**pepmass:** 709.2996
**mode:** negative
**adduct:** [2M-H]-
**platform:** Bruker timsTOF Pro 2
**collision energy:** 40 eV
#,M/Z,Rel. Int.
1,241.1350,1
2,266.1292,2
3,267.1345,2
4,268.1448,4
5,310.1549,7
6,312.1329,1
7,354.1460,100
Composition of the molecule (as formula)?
C19H21N3O4
Interpreted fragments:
354.1460 C19H20N3O4-; 310.1549 C18H20N3O2-; 268.1448 C16H18N3O-
Does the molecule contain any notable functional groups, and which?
carboxylic acid, amide, benzene ring, pyrrolidine
State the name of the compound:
1-[3-(5-methyl-1,2,4-oxadiazol-3-yl)benzoyl]-octahydro-1H-indole-2-carboxylic acid
Compound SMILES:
Cc1nc(-c2cccc(C(=O)N3C(C(=O)O)CC4CCCCC43)c2)no1
